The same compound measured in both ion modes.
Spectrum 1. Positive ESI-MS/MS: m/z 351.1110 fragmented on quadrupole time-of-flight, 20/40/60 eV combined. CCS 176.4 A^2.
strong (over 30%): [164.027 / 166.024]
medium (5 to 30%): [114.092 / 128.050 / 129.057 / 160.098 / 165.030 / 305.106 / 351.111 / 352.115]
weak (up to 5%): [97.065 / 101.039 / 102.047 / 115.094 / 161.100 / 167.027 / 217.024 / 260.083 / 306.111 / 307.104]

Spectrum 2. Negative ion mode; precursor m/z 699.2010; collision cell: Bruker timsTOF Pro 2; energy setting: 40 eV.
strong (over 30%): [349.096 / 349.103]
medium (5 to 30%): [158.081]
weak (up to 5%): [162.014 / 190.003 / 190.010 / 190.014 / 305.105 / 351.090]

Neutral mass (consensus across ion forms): 350.1037 from 351.1110 as [M+H]+, 350.1041 from 699.2010 as [2M-H]-
{"formula": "C17H19ClN2O4", "fragments": "from the [M+H]+ precursor, 305.106 C16H18ClN2O2+, 164.027 C9H7ClN+, 160.098 C7H14NO3+, 128.050 C9H6N+, 114.092 C6H12NO+", "smiles": "O=C(Cc1c[nH]c2ccc(Cl)cc12)NC(C(=O)O)C1CCCOC1"}
